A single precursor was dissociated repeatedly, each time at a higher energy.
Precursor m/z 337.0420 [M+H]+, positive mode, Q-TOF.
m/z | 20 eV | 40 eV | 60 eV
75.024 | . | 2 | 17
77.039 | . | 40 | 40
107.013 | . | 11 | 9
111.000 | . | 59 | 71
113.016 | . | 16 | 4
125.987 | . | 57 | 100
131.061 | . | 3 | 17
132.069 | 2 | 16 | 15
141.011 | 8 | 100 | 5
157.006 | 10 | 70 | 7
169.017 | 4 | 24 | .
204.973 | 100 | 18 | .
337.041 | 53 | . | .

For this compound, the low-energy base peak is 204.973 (C7H6ClO3S+) and the high-energy base peak is 125.987 (C6H3ClO+).
1. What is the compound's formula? C15H13ClN2O3S
2. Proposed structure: COc1cc(S(=O)(=O)n2c(C)nc3ccccc32)ccc1Cl
